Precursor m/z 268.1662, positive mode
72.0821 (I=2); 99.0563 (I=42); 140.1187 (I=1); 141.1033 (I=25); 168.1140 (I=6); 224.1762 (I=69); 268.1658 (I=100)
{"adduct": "[M+H]+", "candidate_formulas": "C10H22FN3O4 (-1.9 ppm), C13H21N3O3 (+2.4 ppm), C12H26ClNO3 (-4.5 ppm), C13H24ClF2N (+8.9 ppm); 10 CHNOPSFCl formulas within 10 ppm", "formula": "C13H21N3O3", "fragments": "224.1762 C12H22N3O+, 168.1140 C8H14N3O+, 141.1033 C7H13N2O+, 99.0563 C4H7N2O+", "smiles": "CC(C)N1CCC(n2nc(C(C)(C)C)oc2=O)C1=O", "instrument": "Bruker timsTOF Pro 2", "collision_energy": "20 eV", "ccs": "165.0"}
